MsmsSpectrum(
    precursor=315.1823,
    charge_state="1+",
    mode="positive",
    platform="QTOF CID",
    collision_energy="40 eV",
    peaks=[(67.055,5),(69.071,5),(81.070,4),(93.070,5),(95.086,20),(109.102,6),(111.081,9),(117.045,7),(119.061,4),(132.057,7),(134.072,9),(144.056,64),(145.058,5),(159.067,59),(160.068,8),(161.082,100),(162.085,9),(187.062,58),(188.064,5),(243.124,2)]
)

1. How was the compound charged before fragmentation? [M+H]+
2. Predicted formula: C17H22N4O2
3. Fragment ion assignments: 187.062 C9H7N4O+, 161.082 C8H9N4+, 159.067 C8H7N4+, 144.056 C8H6N3+, 95.086 C7H11+
4. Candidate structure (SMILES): CCC1CC(CC(=O)Nc2cccc(-c3nnc[nH]3)c2)CCO1
